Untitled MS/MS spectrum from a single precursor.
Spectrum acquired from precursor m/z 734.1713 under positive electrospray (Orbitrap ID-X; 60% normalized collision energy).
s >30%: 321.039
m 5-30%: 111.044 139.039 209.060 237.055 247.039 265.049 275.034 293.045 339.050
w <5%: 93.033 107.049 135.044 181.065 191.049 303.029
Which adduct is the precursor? [M+NH4]+
MolecularFormula: C36H28O16
Degrees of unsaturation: 23
Compound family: Phenylpropanoids and polyketides > 2-arylbenzofuran flavonoids
Assign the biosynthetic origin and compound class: Shikimates and Phenylpropanoids / Lignans / Neolignans
Output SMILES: O=C(C=Cc1cc(O)c2oc(-c3ccc(O)c(O)c3)c(C(=O)OC(Cc3ccc(O)c(O)c3)C(=O)O)c2c1)OC(Cc1ccc(O)c(O)c1)C(=O)O
Exam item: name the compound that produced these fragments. Schizotenuin A
Taxonomic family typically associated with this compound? Lamiaceae
